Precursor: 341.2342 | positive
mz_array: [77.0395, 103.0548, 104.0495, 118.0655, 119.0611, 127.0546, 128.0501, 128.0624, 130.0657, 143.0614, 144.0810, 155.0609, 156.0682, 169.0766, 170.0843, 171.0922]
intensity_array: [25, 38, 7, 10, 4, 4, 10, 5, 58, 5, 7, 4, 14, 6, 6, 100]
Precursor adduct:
[M+H]+
Theoretical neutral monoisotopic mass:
340.2263
Possible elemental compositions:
C20H28N4O (+1.8 ppm), C20H36S2 (+3.2 ppm), C10H29FN10S (-3.6 ppm); 21 CHNOPSFCl formulas within 10 ppm
Which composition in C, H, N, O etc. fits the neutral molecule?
C20H28N4O
Main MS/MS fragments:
171.0922 C11H11N2+; 156.0682 C10H8N2+; 77.0395 C6H5+
Which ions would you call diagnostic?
77.0395 = phenyl
Structure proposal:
Cc1nn(-c2ccccc2)cc1CNC1CCN(C2CCOC2)CC1
Which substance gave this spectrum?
N-[(3-methyl-1-phenyl-1H-pyrazol-4-yl)methyl]-1-(oxolan-3-yl)piperidin-4-amine
MS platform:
Bruker timsTOF Pro 2
Which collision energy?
60 eV
CCS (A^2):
182.3
